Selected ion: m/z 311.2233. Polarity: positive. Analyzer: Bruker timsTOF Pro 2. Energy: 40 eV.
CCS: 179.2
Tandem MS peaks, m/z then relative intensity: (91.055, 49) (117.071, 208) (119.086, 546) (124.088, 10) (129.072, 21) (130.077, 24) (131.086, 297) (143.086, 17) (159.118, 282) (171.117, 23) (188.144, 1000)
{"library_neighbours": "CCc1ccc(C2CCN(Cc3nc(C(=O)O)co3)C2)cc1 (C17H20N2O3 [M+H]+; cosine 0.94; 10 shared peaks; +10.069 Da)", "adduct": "[M+H]+", "neutral_mass": "310.2157", "formula": "C19H26N4", "fragments": "188.144 C13H18N+; 159.118 C12H15+; 131.086 C10H11+; 119.086 C9H11+; 117.071 C9H9+; 91.055 C7H7+", "smiles": "CCc1ccc(C2CCN(Cc3nnc4n3CCCC4)C2)cc1", "name": "3-(4-ethylphenyl)-1-({5H,6H,7H,8H-[1,2,4]triazolo[4,3-a]pyridin-3-yl}methyl)pyrrolidine"}
